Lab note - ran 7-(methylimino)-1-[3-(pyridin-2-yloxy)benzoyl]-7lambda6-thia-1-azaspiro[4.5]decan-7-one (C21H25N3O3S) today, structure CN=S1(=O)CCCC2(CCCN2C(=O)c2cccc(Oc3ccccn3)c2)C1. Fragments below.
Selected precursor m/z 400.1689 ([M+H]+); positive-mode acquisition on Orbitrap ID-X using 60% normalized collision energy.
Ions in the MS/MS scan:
++ [5-30%] | 80.049 [C5H6N+] / 216.066 / 305.165 [C20H21N2O+]
+++ [above 30% of base peak] | 170.060 [C11H8NO+] / 184.076 [C12H10NO+] / 185.084 [C12H11NO+] / 198.055 [C12H8NO2+] / 279.113 [C17H15N2O2+]
